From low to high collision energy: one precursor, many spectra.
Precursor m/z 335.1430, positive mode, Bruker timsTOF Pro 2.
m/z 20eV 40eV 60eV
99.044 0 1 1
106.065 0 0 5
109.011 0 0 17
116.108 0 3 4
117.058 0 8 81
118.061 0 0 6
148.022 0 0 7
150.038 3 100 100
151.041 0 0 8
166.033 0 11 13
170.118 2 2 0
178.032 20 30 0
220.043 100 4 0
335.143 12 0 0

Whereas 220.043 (C11H10NO2S+) is the most intense fragment under gentle conditions, 150.038 (C8H8NS+) prevails under harsh ones.
Question: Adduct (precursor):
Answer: [M+H]+
Question: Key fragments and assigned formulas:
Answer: 220.043 C11H10NO2S+, 178.032 C9H8NOS+, 166.033 C8H8NOS+, 150.038 C8H8NS+, 117.058 C8H7N+, 109.011 C6H5S+
Question: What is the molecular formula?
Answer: C17H22N2O3S
Question: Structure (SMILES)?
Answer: CCC1CN(C(=O)CCN2C(=O)CSc3ccccc32)CCO1
Question: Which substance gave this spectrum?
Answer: 4-[3-(2-ethylmorpholin-4-yl)-3-oxopropyl]-3,4-dihydro-2H-1,4-benzothiazin-3-one
